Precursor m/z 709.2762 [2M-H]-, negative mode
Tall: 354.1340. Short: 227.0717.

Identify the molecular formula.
C20H21NO5
Major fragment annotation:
354.1340 C20H20NO5-
Q: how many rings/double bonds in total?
11
Elucidated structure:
O=C(O)CC1CN(C(=O)c2ccc(COc3ccccc3)cc2)CCO1
Putative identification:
2-{4-[4-(phenoxymethyl)benzoyl]morpholin-2-yl}acetic acid
Instrument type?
Bruker timsTOF Pro 2
Which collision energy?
20 eV
Collision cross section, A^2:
258.3
